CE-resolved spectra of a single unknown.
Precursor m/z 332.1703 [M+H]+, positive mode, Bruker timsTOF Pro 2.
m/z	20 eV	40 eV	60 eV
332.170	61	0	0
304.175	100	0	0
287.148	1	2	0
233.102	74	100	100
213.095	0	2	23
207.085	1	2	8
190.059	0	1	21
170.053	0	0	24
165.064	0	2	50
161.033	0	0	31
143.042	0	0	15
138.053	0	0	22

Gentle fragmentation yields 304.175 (C13H21F3N5+) as the main ion, while stronger fragmentation makes 233.102 (C9H12F3N4+) the main ion.
1. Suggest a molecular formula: C14H20F3N5O
2. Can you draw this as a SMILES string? CCCC1C(=O)NCCN1c1nc(N(C)C)cc(C(F)(F)F)n1
3. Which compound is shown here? 4-[4-(dimethylamino)-6-(trifluoromethyl)pyrimidin-2-yl]-3-propylpiperazin-2-one
